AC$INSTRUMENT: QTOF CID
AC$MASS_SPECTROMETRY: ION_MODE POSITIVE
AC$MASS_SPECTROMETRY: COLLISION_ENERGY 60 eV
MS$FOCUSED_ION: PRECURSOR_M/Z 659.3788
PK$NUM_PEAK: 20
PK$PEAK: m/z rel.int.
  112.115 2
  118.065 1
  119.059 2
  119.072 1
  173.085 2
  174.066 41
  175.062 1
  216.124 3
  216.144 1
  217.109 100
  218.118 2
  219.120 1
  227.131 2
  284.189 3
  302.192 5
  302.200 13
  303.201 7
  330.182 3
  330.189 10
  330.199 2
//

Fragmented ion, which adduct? [2M+H]+. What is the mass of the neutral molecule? 329.1852. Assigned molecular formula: C17H23N5O2. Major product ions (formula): 302.200 C16H24N5O+; 217.109 C11H13N4O+; 174.066 C9H8N3O+. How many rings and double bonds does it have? 9. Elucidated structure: CC(C)CC1C(=O)NCCN1C(=O)c1cc(-c2ccn(C)c2)[nH]n1.
